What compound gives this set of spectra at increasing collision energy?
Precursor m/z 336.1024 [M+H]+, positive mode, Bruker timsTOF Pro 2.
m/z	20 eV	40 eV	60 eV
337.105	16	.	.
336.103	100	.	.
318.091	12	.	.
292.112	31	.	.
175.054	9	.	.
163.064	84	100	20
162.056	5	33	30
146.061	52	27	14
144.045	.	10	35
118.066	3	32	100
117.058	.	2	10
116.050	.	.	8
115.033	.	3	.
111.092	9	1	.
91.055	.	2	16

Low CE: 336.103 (C15H18N3O4S+) most intense. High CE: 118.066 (C8H8N+) most intense.
Question: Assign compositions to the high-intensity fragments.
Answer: 318.091 C15H16N3O3S+; 292.112 C14H18N3O2S+; 163.064 C9H9NO2+; 162.056 C9H8NO2+; 146.061 C9H8NO+; 144.045 C9H6NO+; 118.066 C8H8N+; 91.055 C7H7+
Question: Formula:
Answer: C15H17N3O4S
Question: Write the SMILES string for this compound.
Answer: CCn1cc(S(=O)(=O)N2CCc3cc(C(=O)O)ccc32)nc1C
